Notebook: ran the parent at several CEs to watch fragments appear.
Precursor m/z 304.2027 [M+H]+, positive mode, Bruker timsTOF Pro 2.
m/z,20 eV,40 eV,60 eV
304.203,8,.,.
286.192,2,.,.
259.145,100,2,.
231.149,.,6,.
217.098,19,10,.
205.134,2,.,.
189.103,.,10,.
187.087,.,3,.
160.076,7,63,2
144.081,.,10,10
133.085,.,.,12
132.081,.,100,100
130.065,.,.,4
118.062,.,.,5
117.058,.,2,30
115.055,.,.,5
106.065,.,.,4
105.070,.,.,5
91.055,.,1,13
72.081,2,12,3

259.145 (C15H19N2O2+) rules the low-energy spectrum, and 132.081 (C9H10N+) rules the high-energy one.
FRAGMENTS	259.145 C15H19N2O2+; 217.098 C12H13N2O2+; 160.076 C10H10NO+; 144.081 C10H10N+; 132.081 C9H10N+; 117.058 C8H7N+; 91.055 C7H7+; 72.081 C4H10N+
FORMULA	C17H25N3O2
SMILES	CC(C)N1CCC(Nc2ccccc2CC(=O)N(C)C)C1=O
